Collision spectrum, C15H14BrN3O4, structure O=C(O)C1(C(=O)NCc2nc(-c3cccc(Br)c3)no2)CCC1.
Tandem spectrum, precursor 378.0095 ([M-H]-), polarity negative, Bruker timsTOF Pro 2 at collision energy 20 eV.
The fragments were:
| m/z | rel. int. | ion |
|---|---|---|
| 334.020 | 100 | C14H13BrN3O2- |
| 98.062 | 20 | C5H8NO- |
| 126.056 | 14 | C6H8NO2- |
| 153.066 | 10 |  |
| 378.008 | 2 | C15H13BrN3O4- |
Collision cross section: 188.8
